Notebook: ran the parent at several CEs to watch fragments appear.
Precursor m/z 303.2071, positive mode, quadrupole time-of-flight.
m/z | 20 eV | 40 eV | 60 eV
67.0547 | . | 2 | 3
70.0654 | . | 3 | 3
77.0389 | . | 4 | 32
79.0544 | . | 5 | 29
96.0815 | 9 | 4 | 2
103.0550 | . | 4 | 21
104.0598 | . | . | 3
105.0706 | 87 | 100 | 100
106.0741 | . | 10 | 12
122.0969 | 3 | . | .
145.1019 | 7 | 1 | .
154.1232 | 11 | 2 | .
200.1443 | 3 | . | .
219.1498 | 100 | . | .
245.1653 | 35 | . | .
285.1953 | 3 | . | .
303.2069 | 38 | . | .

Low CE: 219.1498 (C13H19N2O+) most intense. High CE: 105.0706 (C8H9+) most intense.
adduct: [M+H]+
fragments: 245.1653 C15H21N2O+, 219.1498 C13H19N2O+, 154.1232 C9H16NO+, 105.0706 C8H9+, 103.0550 C8H7+, 79.0544 C6H7+, 77.0389 C6H5+
formula: C18H26N2O2
smiles: Cc1cccc(CNC(=O)CN(C2CC2)C2(CO)CCC2)c1
